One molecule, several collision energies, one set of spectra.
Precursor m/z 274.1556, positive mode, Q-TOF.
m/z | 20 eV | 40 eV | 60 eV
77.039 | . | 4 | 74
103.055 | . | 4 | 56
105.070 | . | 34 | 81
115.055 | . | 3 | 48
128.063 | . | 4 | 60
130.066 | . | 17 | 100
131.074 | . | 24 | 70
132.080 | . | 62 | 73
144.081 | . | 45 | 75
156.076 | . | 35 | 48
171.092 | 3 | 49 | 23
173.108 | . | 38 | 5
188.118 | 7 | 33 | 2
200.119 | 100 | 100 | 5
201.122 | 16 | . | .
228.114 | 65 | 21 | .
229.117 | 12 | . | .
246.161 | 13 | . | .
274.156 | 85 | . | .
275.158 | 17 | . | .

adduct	[M+H]+
formula	C15H19N3O2
smiles	CCOCC(=O)Nc1cc(-c2cccc(C)c2C)n[nH]1
